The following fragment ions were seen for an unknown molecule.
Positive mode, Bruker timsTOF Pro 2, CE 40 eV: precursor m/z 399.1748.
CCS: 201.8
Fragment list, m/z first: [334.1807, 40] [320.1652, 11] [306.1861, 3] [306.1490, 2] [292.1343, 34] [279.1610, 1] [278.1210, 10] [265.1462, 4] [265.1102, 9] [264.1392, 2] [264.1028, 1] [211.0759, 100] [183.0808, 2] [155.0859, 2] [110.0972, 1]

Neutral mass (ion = [M+H]+): 399.1748 - 1.0073 = 398.1675 Da.
Elemental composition C22H26N2O3S (+2.8 ppm, RDBE 11), picked from 119 formulas within 10 ppm.
Top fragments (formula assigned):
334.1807 C22H24NO2+, loss of H3NOS
320.1652 C21H22NO2+, loss of CH5NOS
292.1343 C19H18NO2+, loss of C3H9NOS
265.1102 C17H15NO2+, loss of C5H12NOS
211.0759 C14H11O2+, loss of C8H16N2OS
Matched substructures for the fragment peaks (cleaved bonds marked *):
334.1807 *CCCC1(C*)CCCN1C(=O)c1ccc(Oc2ccccc2)cc1C
265.1102 *CCCN(*)C(=O)c1ccc(Oc2ccccc2)cc1C
211.0759 *C(=O)c1ccc(Oc2ccccc2)cc1C
We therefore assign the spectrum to Cc1cc(Oc2ccccc2)ccc1C(=O)N1CCCC12CCCS(=N)(=O)C2, a compound of formula C22H26N2O3S.
